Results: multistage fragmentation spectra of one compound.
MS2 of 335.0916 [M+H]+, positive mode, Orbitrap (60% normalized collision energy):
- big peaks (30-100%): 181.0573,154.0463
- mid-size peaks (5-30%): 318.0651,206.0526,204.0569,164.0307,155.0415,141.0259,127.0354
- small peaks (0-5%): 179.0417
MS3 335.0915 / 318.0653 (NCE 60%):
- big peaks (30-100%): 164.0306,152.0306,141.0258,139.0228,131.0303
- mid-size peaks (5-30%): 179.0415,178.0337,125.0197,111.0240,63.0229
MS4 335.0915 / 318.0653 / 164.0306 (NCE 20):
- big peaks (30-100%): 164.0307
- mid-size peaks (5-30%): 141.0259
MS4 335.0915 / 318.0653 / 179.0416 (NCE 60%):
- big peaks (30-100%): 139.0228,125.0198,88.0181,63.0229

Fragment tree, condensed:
C16H11F4N4+, minus H3N gives C16H8F4N3+
Formula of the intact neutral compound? C16H10F4N4
Compound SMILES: Fc1cc(F)cc(Nc2ccnc(Nc3cc(F)cc(F)c3)n2)c1
